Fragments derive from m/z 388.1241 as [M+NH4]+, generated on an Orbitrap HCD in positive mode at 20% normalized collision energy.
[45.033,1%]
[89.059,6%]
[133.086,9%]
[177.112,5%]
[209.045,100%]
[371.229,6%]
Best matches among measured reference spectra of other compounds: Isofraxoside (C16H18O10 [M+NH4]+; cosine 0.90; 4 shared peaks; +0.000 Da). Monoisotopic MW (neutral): 370.0900. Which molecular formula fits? C16H18O10. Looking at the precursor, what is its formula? C16H22NO10+. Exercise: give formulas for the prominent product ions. 209.045 C10H9O5+; 89.059 C4H9O2+. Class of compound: Coumarins and derivatives / Coumarin glycosides. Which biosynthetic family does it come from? Shikimates and Phenylpropanoids > Coumarins. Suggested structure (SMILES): COc1cc2ccc(=O)oc2c(OC2OC(CO)C(O)C(O)C2O)c1O. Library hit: Fraxin. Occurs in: Fraxinus ornus, Fraxinus longicuspis, Fraxinus excelsior and others.
